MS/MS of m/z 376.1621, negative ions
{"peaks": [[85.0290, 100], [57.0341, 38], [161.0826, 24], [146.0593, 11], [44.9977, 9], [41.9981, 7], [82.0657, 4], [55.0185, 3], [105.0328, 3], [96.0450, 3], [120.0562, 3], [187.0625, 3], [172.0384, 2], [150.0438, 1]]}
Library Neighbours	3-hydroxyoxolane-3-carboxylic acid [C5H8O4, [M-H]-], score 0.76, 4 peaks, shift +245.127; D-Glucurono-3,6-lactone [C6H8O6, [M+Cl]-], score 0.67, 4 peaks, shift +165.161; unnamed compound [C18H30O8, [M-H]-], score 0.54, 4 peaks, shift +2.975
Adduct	[M+HCOO]-
Neutral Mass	331.1644
Formula	C16H21N5O3
Fragments	161.0826 C8H9N4-, 146.0593 C7H6N4-, 85.0290 C4H5O2-, 82.0657 C5H8N-, 57.0341 C3H5O-, 55.0185 C3H3O-, 41.9981 CNO-
Diagnostic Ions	41.9981 = cyanate
Rdbe	9
Smiles	Cc1nn(C)c2ncc(NC(=O)N3CCOC4(CCOC4)C3)cc12
Instrument	Orbitrap ID-X
Collision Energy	NCE 60%
